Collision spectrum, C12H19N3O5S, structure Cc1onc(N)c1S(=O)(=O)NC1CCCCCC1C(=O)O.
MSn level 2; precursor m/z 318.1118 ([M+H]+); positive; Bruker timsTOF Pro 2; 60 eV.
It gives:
[67.0548] 416 C5H7+
[77.0391] 168 C6H5+
[79.0551] 349 C6H7+
[80.0633] 156 C6H8+
[93.0698] 386 C7H9+
[95.0858] 999 C7H11+
[98.0477] 169 C4H6N2O+
[161.0015] 252 C4H5N2O3S+
CCS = 168.0
